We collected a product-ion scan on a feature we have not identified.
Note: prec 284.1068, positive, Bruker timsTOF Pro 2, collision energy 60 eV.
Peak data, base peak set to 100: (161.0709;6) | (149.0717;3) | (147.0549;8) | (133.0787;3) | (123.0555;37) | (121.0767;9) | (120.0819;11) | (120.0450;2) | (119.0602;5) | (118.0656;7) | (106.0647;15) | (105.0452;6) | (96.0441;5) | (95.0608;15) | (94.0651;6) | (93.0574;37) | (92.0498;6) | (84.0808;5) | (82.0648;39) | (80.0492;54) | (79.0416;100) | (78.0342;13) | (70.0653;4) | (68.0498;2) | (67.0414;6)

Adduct [M+H]+ -> M = 284.1068 - 1.0073 = 283.0995 Da
Mass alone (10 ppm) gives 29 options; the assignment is C12H17N3O3S, error +1.6 ppm, RDBE 6.
Annotated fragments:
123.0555 C6H7N2O+, loss of C6H11NO2S
95.0608 C5H7N2+, loss of C7H11NO3S
93.0574 C6H7N+, loss of C6H11N2O3S
82.0648 C5H8N+, loss of C7H10N2O3S
80.0492 C5H6N+, loss of C7H12N2O3S
79.0416 C5H5N+, loss of C7H13N2O3S
78.0342 C5H4N+, loss of C7H14N2O3S
Parts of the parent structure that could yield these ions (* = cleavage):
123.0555 *NC(=O)c1ccncc1
95.0608 *NC1CCN(*)CC1
82.0648 *C1CCN(*)CC1
80.0492 *c1ccncc1
ID: CS(=O)(=O)N1CCC(NC(=O)c2ccncc2)CC1  FORMULA: C12H17N3O3S
